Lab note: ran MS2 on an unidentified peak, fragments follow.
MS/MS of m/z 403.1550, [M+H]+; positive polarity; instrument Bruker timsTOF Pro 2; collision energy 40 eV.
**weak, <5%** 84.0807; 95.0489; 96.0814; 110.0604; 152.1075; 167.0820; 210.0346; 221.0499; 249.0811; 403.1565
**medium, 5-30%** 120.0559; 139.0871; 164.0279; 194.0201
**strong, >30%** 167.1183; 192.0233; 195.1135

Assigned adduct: [M+H]+. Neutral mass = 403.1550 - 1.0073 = 402.1477 Da.
Within 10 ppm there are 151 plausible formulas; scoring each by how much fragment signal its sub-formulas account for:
C16H16F2N10O +0.2 ppm, 97%
C18H28ClN2O4P +0.5 ppm, 100%
C18H22N6O3S +0.8 ppm, 100%
C15H23FN6O4S -2.1 ppm, 100%
C13H17F3N10O2 -2.7 ppm, 100%
Fragment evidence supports C18H22N6O3S and C13H17F3N10O2 equally; accepted formula C18H22N6O3S at +0.8 ppm with RDBE 11.
Consistent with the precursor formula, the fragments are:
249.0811 C11H13N4OS+, loss of C7H10N2O2
195.1135 C10H15N2O2+, loss of C8H8N4OS
192.0233 C8H6N3OS+, loss of C10H17N3O2
167.1183 C9H15N2O+, loss of C9H8N4O2S
164.0279 C7H6N3S+, loss of C11H17N3O3
139.0871 C7H11N2O+, loss of C11H12N4O2S
120.0559 C6H6N3+, loss of C12H17N3O3S
ID: Cn1cc(-c2nc(C(=O)NCCCN3C(=O)NC4(CCCC4)C3=O)cs2)cn1  FORMULA: C18H22N6O3S
Similar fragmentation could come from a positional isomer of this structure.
